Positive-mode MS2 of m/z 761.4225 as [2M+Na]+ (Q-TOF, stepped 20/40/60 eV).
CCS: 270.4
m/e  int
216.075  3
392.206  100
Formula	C20H27N5O2
Fragments	392.206 C20H27N5NaO2+
Smiles	CN1CC(C)CN(C(=O)CN(C)C(=O)C(C)n2cccn2)c2ccccc21
